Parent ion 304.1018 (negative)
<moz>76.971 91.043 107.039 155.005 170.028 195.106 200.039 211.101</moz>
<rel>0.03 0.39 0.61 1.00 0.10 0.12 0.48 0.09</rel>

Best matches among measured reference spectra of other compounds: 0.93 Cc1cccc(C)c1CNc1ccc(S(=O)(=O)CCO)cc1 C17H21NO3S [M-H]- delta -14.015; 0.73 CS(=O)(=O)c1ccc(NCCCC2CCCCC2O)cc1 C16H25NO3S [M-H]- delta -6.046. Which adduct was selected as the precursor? [M-H]-. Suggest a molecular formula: C16H19NO3S. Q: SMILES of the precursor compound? Cc1ccccc1CNc1ccc(S(=O)(=O)CCO)cc1. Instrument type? Bruker timsTOF Pro 2. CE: 40 eV. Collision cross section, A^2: 175.5.
